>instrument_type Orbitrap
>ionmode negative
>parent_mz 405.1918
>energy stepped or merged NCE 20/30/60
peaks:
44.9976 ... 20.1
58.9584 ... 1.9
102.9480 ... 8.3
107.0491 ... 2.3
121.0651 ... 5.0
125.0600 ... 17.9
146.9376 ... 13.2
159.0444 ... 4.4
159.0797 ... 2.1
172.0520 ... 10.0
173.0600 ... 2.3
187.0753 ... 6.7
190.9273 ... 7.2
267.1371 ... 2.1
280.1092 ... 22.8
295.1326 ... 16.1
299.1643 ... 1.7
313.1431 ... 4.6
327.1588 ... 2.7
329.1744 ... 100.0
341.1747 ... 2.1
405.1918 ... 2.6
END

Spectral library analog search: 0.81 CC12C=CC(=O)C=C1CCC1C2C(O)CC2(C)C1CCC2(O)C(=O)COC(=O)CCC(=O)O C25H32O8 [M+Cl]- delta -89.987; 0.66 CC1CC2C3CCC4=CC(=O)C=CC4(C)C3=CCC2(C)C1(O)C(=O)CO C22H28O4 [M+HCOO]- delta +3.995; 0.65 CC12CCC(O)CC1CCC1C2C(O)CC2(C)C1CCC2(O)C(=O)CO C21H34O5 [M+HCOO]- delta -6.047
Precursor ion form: [M+HCOO]-
Formulas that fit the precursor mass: C21H28O5 (-0.2 ppm), C9H29ClN10OS (+0.3 ppm), C12H30F2N6S2 (-1.5 ppm), C14H26ClFN8 (-4.7 ppm); 25 CHNOPSFCl formulas within 5 ppm
Best-fit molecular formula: C21H28O5
What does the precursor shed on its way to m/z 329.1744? C2H4O3
Compound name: prednisolone
What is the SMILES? C12C(O)CC3(C)C(CCC3(O)C(=O)CO)C1CCC1=CC(=O)C=CC12C
